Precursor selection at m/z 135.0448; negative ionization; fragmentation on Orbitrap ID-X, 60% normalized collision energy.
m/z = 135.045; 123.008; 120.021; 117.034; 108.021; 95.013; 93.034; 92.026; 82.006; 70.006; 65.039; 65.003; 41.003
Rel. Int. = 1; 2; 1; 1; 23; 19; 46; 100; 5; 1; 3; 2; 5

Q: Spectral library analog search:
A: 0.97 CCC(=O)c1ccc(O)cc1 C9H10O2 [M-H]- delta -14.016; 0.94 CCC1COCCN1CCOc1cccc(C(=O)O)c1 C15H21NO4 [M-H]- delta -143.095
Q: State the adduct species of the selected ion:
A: [M-H]-
Q: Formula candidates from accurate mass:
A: C8H8O2 (-2.6 ppm), C3H9ClN4 (+3.7 ppm)
Q: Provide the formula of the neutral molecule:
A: C8H8O2
Q: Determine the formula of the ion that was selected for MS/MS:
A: C8H7O2-
Q: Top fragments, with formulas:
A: 93.034 C6H5O-, 92.026 C6H4O-, 65.039 C5H5-, 41.003 C2HO-
Q: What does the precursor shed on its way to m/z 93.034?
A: C2H2O
Q: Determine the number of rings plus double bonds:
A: 5
Q: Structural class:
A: Organooxygen compounds / Carbonyl compounds
Q: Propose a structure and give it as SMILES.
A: CC(=O)c1ccc(O)cc1
Q: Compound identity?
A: 4'-Hydroxyacetophenone
Q: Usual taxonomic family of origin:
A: Asteraceae
